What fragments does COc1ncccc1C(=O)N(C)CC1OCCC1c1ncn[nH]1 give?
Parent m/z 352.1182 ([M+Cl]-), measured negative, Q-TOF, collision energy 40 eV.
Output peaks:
78.0341 ... 9 "C5H4N-" | 94.0295 ... 14 "C5H4NO-" | 94.0402 ... 8 "C4H4N3-" | 106.0286 ... 8 "C6H4NO-" | 108.0466 ... 27 "C6H6NO-" | 108.0557 ... 9 "C5H6N3-" | 120.0561 ... 39 "C6H6N3-" | 151.0499 ... 100 "C7H7N2O2-" | 165.0668 ... 41 "C8H9N2O2-" | 254.1029 ... 25 | 286.1308 ... 13 "C14H16N5O2-" | 316.1368 ... 42
CCS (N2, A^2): 177.9
